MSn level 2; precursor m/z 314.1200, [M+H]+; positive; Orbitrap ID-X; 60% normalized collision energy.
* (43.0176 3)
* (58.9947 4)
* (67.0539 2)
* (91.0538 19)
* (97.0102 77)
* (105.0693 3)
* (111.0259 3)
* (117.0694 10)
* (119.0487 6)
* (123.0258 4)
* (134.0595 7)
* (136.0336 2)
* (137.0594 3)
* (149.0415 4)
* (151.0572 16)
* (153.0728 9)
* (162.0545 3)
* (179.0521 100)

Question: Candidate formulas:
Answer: C18H19NO2S (-3.0 ppm), C10H21ClFN5OS (-3.9 ppm), C18H16FNO3 (+4.2 ppm); 23 CHNOPSFCl formulas within 5 ppm
Question: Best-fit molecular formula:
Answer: C18H19NO2S
Question: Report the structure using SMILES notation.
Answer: CC(=O)c1cccc(NC(=O)c2csc3c2CCC(C)C3)c1
